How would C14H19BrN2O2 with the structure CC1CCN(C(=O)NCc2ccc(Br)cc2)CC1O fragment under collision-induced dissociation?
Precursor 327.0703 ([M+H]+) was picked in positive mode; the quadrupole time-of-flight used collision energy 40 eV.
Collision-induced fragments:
# above 30% of base peak
98.097 [C6H12N+],168.966 [C7H6Br+]
# 5-30%
116.107 [C6H14NO+]
# below 5%
69.070 [C5H9+],124.076 [C7H10NO+],90.047 [C7H6+],82.065 [C5H8N+]
Ion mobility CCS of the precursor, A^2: 168.9
